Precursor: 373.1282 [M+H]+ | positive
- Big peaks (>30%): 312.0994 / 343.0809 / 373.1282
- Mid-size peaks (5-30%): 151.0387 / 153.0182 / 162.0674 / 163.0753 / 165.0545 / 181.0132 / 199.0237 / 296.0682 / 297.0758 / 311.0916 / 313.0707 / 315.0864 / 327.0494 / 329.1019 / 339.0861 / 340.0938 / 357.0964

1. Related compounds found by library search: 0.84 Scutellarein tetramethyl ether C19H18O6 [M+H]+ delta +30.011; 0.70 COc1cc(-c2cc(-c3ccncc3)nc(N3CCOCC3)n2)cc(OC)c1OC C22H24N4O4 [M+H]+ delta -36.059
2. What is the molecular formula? C20H20O7
3. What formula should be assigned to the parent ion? C20H21O7+
4. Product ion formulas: 357.0964 C19H17O7+; 343.0809 C18H15O7+; 339.0861 C19H15O6+; 329.1019 C18H17O6+; 315.0864 C17H15O6+; 312.0994 C18H16O5+; 163.0753 C10H11O2+; 153.0182 C7H5O4+
5. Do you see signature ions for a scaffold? 153.0182 = flavonoid A-ring RDA ion (1,3A+)
6. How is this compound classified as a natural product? Shikimates and Phenylpropanoids; Flavonoids
7. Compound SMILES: COc1ccc(-c2cc(=O)c3c(OC)c(OC)c(OC)cc3o2)cc1OC
8. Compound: Sinensetin
9. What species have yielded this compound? Citrus reticulata, Citrus deliciosa, Orthosiphon grandiflorus, Orthosiphon aristatus, among others
10. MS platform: Orbitrap ID-X
11. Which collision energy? NCE 20/45/60 merged
